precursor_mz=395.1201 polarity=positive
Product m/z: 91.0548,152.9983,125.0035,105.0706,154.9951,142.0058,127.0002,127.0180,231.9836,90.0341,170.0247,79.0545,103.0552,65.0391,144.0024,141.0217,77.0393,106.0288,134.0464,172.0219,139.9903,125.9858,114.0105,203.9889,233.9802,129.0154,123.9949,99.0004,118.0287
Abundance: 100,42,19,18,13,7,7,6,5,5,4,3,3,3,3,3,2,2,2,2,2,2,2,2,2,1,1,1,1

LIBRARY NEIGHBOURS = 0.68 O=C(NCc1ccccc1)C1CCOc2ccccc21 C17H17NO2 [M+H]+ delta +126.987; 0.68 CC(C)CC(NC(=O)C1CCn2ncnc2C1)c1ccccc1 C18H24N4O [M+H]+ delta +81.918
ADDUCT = [M+H]+
FORMULA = C19H23ClN2O3S
FRAGMENTS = 127.0180 C9H3O+; 105.0706 C8H9+; 91.0548 C7H7+
RDBE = 9
SMILES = O=C(NCC(c1ccccc1)C(C)C)c1ccc(Cl)c(NS(C)(=O)=O)c1
NAME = 4-chloro-3-methanesulfonamido-N-(3-methyl-2-phenylbutyl)benzamide
INSTRUMENT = Bruker timsTOF Pro 2
COLLISION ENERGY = 60 eV
CCS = 194.1
